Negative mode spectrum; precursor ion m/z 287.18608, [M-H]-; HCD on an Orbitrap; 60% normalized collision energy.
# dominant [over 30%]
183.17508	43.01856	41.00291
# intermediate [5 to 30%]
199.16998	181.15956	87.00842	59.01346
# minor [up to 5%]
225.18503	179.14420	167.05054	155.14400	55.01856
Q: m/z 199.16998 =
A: C12H23O2-
Q: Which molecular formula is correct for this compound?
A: C15H28O5
Q: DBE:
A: 2
Q: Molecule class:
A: Fatty acids and conjugates
Q: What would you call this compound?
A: 2-decyl-3-hydroxypentanedioic acid
Q: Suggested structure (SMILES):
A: CCCCCCCCCCC(C(=O)O)C(O)CC(=O)O
